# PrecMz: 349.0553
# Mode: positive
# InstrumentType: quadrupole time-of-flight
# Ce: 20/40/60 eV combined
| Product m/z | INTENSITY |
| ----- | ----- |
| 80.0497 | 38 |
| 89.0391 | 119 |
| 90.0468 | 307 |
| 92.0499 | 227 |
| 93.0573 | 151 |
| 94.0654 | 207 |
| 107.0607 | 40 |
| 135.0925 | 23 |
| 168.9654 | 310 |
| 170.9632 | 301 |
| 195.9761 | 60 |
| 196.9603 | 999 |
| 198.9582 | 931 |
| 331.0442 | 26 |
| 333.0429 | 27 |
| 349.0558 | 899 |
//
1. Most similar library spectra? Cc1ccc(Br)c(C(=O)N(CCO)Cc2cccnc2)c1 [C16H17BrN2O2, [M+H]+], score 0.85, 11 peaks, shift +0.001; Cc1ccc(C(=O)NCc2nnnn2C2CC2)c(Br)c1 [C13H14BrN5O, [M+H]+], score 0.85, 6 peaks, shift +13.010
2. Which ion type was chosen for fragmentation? [M+H]+
3. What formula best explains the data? C16H17BrN2O2
4. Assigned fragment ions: 196.9603 C8H6BrO+; 168.9654 C7H6Br+; 94.0654 C6H8N+; 92.0499 C6H6N+; 90.0468 C7H6+
5. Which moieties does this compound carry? amide; alcohol; benzene ring; pyridine; aryl bromide
6. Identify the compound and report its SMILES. N(CCO)(Cc1cccnc1)C(=O)c1ccc(C)cc1Br
